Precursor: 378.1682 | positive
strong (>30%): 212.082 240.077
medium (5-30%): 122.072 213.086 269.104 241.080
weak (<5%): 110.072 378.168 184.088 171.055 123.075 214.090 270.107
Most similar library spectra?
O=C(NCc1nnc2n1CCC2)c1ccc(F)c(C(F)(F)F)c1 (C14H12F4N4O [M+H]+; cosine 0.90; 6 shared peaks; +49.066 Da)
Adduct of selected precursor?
[M+H]+
Which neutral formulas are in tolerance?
C19H19N7O2 (+2.4 ppm), C10H26Cl2FN9O (-3.2 ppm), C11H26ClF2N7OS (+8.8 ppm); 86 CHNOPSFCl formulas within 10 ppm
Anyone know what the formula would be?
C19H19N7O2
Annotate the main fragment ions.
269.104 C14H13N4O2+, 240.077 C13H10N3O2+, 212.082 C12H10N3O+, 122.072 C6H8N3+, 110.072 C5H8N3+
Best-matching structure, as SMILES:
N(Cc1nnc2n1CCC2)C(=O)c1cc(-c2ccco2)nc2c1c(C)nn2C
Instrument:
Bruker timsTOF Pro 2
Which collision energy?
40 eV
Collision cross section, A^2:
198.6
